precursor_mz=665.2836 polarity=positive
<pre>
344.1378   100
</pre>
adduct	[2M+Na]+
formula	C19H19N3O2
rdbe	12
instrument	Bruker timsTOF Pro 2
collision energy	stepped 20/40/60 eV
ccs	252.1
